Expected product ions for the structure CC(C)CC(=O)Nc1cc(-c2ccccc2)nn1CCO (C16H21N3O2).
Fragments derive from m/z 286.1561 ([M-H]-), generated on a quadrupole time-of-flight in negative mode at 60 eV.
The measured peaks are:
low abundance (<5%): 128.0512 [C9H6N-] / 168.0571 [C10H6N3-] | less abundant (5-30%): 157.0763 [C10H9N2-] / 170.0735 [C10H8N3-] / 184.0504 [C10H6N3O-] | abundant (>30%): 157.0642 / 158.0717 [C9H8N3-]
